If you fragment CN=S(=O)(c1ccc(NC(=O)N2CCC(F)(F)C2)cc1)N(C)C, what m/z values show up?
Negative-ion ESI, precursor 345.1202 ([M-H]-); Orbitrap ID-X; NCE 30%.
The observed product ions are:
strong (>30%): 233.097 253.103 325.114 [C14H18FN4O2S-]
medium (5-30%): 66.034 [C4H4N-] 147.056 [C8H7N2O-] 204.070 [C11H9FN2O-] 212.086 [C9H14N3OS-] 213.090 224.076 252.037 272.043 [C11H10F2N2O2S-] 345.120 [C14H19F2N4O2S-]
weak (<5%): 41.998 [CNO-] 122.024 149.011 238.065 [C10H12N3O2S-]
